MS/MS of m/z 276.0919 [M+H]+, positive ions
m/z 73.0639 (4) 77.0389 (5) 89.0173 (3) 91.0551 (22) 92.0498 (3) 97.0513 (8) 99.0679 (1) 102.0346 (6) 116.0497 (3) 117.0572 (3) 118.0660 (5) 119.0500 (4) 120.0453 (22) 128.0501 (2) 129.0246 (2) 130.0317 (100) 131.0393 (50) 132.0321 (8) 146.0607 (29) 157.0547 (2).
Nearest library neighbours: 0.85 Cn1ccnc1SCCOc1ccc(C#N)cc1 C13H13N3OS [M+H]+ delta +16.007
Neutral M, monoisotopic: 275.0841
Anyone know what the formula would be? C12H13N5OS
Write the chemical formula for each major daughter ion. 146.0607 C9H8NO+; 131.0393 C3H7N4S+; 91.0551 C7H7+
Do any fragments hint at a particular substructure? 77.0389 = phenyl
SMILES: Cn1c(N)nnc1SCCOc1ccccc1C#N
MS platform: Bruker timsTOF Pro 2
Collision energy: 40 eV
CCS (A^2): 157.1
